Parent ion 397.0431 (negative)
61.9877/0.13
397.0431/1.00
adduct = [M-H]-
candidate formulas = C17H16ClFN2O4S (+0.1 ppm), C23H8F2N2O3 (+0.2 ppm), C16H16FN2O5PS (+0.6 ppm), C10H19Cl2F2N4O4P (+3.7 ppm), C12H12Cl2N10O2 (-4.5 ppm); 125 CHNOPSFCl formulas within 5 ppm
formula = C17H16ClFN2O4S
smiles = COCC(=O)N1CCc2c(NS(=O)(=O)c3cc(F)ccc3Cl)cccc21
instrument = Orbitrap ID-X
collision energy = NCE 20%
